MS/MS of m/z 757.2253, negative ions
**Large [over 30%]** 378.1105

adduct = [2M-H]-
formula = C18H19F2N3O2S
instrument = Bruker timsTOF Pro 2
collision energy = 20 eV
ccs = 255.2
